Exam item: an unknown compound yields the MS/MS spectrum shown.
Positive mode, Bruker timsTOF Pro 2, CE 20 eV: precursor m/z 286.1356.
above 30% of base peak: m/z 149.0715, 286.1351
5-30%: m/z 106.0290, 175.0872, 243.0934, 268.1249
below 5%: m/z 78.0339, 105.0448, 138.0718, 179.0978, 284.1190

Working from [M+H]+: M = 286.1356 - 1.0073 = 285.1283 Da.
22 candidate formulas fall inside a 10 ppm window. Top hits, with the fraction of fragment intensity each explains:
C8H18ClF2N7 +1.0 ppm, 84%
C13H17F2N3O2 -2.0 ppm, 77%
C16H16FN3O +2.0 ppm, 100%
m/z 268.1249 cannot arise from C8H18ClF2N7, but from C16H16FN3O it is readily C16H15FN3+.
Of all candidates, C16H16FN3O explains the product ions best (+2.0 ppm, RDBE 10).
So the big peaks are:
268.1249 C16H15FN3+, loss of water (H2O)
243.0934 C14H12FN2O+, loss of C2H5N
175.0872 C10H11N2O+, loss of C6H6FN
149.0715 C8H9N2O+, loss of C8H8FN
106.0290 C6H4NO+, loss of C10H13FN2
Cleavage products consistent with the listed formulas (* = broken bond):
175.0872 *CCN(CC*)C(=O)c1ccccn1
106.0290 *C(=O)c1ccccn1
Taken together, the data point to O=C(c1ccccn1)N1CCN(c2ccc(F)cc2)CC1 (C16H16FN3O).
